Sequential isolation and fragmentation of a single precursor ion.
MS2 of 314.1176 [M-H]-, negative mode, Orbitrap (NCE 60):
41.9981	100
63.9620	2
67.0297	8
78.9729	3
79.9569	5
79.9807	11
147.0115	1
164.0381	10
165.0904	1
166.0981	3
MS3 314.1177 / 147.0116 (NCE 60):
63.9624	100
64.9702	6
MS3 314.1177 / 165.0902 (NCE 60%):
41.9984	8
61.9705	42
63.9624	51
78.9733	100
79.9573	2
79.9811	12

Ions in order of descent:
C13H20N3O4S-, minus C8H13N3O gives C5H7O3S-
C13H20N3O4S-, minus C5H9O3S gives C8H11N3O-
Formula: C13H21N3O4S
Smiles: CC(C)(C)n1cc(C(=O)NS(=O)(=O)C2CCCOC2)cn1
